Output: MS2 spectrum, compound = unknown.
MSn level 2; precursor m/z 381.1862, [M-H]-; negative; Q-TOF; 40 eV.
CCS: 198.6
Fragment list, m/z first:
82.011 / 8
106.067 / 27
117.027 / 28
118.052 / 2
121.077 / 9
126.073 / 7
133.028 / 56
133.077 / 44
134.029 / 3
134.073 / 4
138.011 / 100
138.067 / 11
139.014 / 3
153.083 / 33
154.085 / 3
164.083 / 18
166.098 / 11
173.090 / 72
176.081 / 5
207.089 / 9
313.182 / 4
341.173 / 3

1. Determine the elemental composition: C17H24F2N6O2
2. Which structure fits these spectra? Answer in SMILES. COCc1nc2n(n1)CC(NC(=O)c1cnn(CC(C)C)c1C(F)F)CC2
